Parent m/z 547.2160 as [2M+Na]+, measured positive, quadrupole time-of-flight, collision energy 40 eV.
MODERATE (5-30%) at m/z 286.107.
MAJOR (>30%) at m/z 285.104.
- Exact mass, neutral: 262.1140
- Formula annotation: C14H18N2OS
- Main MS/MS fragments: 285.104 C14H18N2NaOS+
